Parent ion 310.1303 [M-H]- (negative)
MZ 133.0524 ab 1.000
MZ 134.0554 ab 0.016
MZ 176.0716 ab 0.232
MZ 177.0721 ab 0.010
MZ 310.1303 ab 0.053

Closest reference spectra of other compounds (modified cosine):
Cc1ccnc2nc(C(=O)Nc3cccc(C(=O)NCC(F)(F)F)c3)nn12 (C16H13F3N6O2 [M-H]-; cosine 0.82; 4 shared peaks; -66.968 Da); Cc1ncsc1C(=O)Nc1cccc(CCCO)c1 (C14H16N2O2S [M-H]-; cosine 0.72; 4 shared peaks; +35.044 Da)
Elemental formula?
C16H17N5O2
From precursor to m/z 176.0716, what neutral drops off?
C6H6N4
SMILES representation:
O=C(Nc1nnc2ccccn12)NC(CO)Cc1ccccc1
Instrument:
Bruker timsTOF Pro 2
Energy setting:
20 eV
CCS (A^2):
176.8
